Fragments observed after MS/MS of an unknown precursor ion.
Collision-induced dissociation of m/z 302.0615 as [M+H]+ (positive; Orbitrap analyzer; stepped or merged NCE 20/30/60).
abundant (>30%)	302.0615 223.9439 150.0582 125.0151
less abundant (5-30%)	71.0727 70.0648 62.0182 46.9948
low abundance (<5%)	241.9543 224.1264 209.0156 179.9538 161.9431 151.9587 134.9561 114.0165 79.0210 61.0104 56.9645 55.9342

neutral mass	301.0539
fragments	150.0582 C5H12NO2S+, 125.0151 C7H6Cl+, 62.0182 C2H6S+
diagnostic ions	125.0151 = chlorobenzyl, 70.0648 = pyrrolinium (proline/pyrrolidine immonium)
formula	C13H16ClNO3S
rdbe	6
smiles	C1CN(C(=O)Cc2ccccc2Cl)CC1S(C)(=O)=O
